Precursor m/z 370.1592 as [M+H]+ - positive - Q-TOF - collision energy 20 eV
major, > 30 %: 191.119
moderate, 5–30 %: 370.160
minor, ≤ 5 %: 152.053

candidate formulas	C13H23N9S2 (+0.4 ppm), C20H23N3O2S (+2.2 ppm), C10H24FN9OS2 (-2.7 ppm), C9H23ClF3N7O3 (+4.4 ppm); 77 CHNOPSFCl formulas within 10 ppm
formula	C20H23N3O2S
fragments	191.119 C11H15N2O+
smiles	c1(NCC(=O)N2CCSc3ccccc32)ccc(NC(=O)C(C)C)cc1
name	N-(4-{[2-(3,4-dihydro-2H-1,4-benzothiazin-4-yl)-2-oxoethyl]amino}phenyl)-2-methylpropanamide
